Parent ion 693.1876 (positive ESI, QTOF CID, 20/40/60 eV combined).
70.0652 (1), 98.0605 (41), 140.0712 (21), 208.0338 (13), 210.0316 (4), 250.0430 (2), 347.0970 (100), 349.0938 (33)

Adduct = [2M+H]+
Formula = C15H17ClF2N2O3
Groups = amide; lactam; benzene ring; aryl chloride
Smiles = C1CCC(CC(=O)Nc2ccc(Cl)cc2OCC(F)F)NC1=O
